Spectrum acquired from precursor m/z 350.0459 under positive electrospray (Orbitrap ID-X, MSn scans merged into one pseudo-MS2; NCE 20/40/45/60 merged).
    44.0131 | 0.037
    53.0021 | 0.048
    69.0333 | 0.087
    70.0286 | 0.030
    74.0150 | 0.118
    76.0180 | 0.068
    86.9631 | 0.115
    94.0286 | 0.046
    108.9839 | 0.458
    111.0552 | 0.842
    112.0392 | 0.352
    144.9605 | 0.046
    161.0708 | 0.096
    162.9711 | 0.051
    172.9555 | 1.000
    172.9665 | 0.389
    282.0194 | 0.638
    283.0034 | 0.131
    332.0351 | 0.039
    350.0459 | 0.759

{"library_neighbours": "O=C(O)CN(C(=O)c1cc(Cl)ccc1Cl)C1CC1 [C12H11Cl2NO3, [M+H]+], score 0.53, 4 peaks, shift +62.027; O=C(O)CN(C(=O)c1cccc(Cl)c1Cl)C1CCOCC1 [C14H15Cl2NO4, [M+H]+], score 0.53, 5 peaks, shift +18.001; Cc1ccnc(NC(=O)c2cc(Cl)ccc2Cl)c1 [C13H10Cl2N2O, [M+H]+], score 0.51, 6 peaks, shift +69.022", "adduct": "[M+H]+", "neutral_mass": "349.0385", "formula": "C16H13Cl2N3O2", "rdbe": "11", "class": "Benzene and substituted derivatives / Benzoic acids and derivatives", "smiles": "O=C(Nc1ccnc(NC(=O)C2CC2)c1)c1c(Cl)cccc1Cl"}
